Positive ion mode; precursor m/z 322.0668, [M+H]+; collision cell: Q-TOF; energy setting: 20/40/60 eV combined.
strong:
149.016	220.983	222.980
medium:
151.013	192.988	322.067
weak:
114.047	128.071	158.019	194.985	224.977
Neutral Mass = 321.0590
Precursor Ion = C16H17ClNO2S+
Fragments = 220.983 C11H6ClOS+; 192.988 C10H6ClS+
Formula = C16H16ClNO2S
Rdbe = 9
Groups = amide; benzene ring; thiophene; aryl chloride
Smiles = O=C(NCC1CCCO1)c1ccc(-c2ccc(Cl)cc2)s1
Name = 5-(4-chlorophenyl)-N-[(oxolan-2-yl)methyl]thiophene-2-carboxamide
